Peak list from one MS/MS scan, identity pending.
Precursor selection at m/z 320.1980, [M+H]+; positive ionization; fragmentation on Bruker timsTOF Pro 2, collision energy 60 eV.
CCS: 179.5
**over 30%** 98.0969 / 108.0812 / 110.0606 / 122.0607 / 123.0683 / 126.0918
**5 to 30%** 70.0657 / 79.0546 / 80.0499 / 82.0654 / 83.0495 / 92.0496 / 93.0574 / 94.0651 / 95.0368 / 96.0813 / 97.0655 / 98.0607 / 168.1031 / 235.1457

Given [M+H]+, one obtains M = 320.1980 - 1.0073 = 319.1907 Da.
Only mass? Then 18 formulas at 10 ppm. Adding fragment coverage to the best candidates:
C10H25N9OS +1.4 ppm, 100%
C17H25N3O3 +3.5 ppm, 100%
C11H26N7O2P +6.8 ppm, 100%
Equal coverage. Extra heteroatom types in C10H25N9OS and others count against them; C17H25N3O3 stands (+3.5 ppm, RDBE 7).
Identify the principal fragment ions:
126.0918 C7H12NO+, loss of C10H14N2O2
123.0683 C7H9NO+, loss of C10H17N2O2
122.0607 C7H8NO+, loss of C10H18N2O2
110.0606 C6H8NO+, loss of C11H18N2O2
108.0812 C7H10N+, loss of C10H16N2O3
98.0969 C6H12N+, loss of C11H14N2O3
70.0657 C4H8N+, loss of C13H18N2O3
Match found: C17H25N3O3 / COc1ccnc(CN2CCC(C(O)C(=O)NC3CC3)CC2)c1
